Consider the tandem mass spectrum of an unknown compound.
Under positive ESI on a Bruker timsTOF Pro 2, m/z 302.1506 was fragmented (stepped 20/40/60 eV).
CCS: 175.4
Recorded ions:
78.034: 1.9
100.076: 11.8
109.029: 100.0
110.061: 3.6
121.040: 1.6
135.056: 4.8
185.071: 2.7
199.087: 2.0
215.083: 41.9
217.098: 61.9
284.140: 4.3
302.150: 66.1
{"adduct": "[M+H]+", "formula": "C16H19N3O3", "smiles": "Cc1ccoc1C(=O)Nc1ccc(CN2CCOCC2)cn1"}
